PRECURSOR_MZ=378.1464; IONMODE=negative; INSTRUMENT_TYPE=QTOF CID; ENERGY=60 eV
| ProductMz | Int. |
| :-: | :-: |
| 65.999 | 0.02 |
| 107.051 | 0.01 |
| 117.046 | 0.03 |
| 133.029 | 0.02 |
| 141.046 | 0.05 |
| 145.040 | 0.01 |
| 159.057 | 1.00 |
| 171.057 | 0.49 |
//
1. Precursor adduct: [M-H]-
2. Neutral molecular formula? C21H21N3O4
3. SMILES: O=C(CCCc1nc2ccccc2c(=O)[nH]1)NCCc1ccc2c(c1)OCO2
